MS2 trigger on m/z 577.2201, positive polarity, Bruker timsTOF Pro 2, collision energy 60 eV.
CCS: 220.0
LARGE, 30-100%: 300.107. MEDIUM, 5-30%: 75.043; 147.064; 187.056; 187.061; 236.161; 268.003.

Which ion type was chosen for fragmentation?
[2M+Na]+
Q: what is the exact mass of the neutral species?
277.1150
Which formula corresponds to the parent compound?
C10H14F3N5O
What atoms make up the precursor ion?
C20H28F6N10NaO2+
Fragment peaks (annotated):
147.064 C5H8N4Na+
Write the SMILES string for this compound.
CN(CC(F)(F)F)C(=O)NC1CCCn2ncnc21
